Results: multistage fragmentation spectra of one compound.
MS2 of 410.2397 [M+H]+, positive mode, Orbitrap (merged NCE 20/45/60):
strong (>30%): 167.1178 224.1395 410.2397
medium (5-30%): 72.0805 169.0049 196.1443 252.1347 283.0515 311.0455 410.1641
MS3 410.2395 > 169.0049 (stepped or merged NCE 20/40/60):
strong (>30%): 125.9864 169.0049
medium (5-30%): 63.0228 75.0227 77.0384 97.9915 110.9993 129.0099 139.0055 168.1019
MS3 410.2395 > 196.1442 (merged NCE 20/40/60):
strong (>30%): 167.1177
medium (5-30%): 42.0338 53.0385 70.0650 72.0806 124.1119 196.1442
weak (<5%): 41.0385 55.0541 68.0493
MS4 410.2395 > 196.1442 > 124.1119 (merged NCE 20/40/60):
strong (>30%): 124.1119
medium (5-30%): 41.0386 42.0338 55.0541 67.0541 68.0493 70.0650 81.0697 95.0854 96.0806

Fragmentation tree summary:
C19H32N5O5+ -(C9H14N2O4)-> C10H18N3O+ -(C2H4N2O)-> C8H14N+
- Proposed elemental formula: C19H31N5O5
- Can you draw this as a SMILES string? CCCN1CCC2(CC1)NC(=O)N(CC(=O)N1CCN(C(=O)OCC)CC1)C2=O
